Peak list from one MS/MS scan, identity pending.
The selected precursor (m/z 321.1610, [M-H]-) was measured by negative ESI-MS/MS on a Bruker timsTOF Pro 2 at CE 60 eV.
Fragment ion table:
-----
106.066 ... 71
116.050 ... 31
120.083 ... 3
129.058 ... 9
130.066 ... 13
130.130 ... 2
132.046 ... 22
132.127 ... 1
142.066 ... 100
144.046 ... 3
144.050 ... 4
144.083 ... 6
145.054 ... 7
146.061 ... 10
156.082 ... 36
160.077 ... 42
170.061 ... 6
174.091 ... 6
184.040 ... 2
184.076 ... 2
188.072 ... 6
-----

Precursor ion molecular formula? C20H21N2O2-. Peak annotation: 160.077 C10H10NO-, 156.082 C11H10N-, 146.061 C9H8NO-, 142.066 C10H8N-, 132.046 C8H6NO-, 130.066 C9H8N-, 116.050 C8H6N-, 106.066 C7H8N-. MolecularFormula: C20H22N2O2. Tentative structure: Cc1ccccc1NC(=O)C1CC(=O)N(c2cccc(C)c2C)C1.
